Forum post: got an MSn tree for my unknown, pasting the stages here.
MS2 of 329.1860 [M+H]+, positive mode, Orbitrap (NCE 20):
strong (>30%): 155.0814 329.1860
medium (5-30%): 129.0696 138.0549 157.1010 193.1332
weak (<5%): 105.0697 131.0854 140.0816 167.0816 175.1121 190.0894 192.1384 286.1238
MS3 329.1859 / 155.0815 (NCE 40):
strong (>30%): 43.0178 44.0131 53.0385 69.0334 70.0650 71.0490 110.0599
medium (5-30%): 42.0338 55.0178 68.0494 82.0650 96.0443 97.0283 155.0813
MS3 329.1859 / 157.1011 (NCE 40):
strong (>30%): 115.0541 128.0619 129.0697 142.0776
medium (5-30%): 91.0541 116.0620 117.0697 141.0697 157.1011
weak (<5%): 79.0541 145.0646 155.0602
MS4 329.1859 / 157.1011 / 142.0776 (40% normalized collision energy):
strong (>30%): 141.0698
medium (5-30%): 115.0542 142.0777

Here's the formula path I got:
C19H25N2O3+, minus C12H14O gives C7H11N2O2+
C19H25N2O3+, minus C7H12N2O3 gives C12H13+, minus CH3 gives C11H10+
1. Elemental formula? C19H24N2O3
2. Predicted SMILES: Cc1noc(C)c1CC(=O)NCC1(c2ccccc2)CCOCC1
